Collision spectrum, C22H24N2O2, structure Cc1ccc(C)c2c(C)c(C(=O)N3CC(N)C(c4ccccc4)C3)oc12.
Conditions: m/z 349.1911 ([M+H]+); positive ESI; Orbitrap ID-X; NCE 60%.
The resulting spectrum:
m/z (Th) & norm. int. & Annotation \\
91.0539 & 33 & C7H7+ \\
115.0540 & 4 & C9H7+ \\
116.0617 & 15 & C9H8+ \\
128.0619 & 3 & C10H8+ \\
129.0695 & 11 & C10H9+ \\
131.0853 & 47 & C10H11+ \\
159.0802 & 4 & C11H11O+ \\
187.0753 & 100 & C12H11O2+ \\
